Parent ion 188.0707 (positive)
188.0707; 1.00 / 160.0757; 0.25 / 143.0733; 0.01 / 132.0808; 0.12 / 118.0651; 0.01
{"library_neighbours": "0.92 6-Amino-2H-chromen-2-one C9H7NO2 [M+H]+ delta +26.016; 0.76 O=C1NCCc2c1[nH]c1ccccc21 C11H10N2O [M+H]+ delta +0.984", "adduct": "[M+H-H2O]+", "candidate_formulas": "C11H11NO3 (+0.5 ppm), C9H13F2NS (+1.5 ppm), C6H12ClN5O (+4.6 ppm)", "formula": "C11H11NO3", "fragments": "160.0757 C10H10NO+; 132.0808 C9H10N+", "smiles": "O=C(O)Cn1cc(CO)c2ccccc21", "instrument": "Orbitrap ID-X", "collision_energy": "NCE 20"}
